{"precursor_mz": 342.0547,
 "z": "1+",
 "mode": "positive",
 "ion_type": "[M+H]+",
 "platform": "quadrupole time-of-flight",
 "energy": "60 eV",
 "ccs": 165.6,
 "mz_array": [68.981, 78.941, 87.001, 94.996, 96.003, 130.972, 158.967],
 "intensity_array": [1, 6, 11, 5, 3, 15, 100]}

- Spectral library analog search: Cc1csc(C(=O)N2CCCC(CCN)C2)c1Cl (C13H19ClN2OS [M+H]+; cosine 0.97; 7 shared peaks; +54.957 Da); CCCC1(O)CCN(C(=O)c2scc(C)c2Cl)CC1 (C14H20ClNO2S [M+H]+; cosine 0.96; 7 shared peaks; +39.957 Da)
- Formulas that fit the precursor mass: C9H16F4NO4PS (+0.1 ppm), C13H15ClF3NO2S (+3.0 ppm), C12H10F2N5O3P (-4.4 ppm), C8H18ClFNO8P (+9.3 ppm), C11H15ClF2N3O3P (-9.8 ppm); 100 CHNOPSFCl formulas within 10 ppm
- Empirical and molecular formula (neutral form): C13H15ClF3NO2S
- Substructures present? amide; alcohol; thiophene; trifluoromethyl; aryl chloride
- What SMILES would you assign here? Cc1csc(C(=O)N2CCCC(O)(C(F)(F)F)CC2)c1Cl
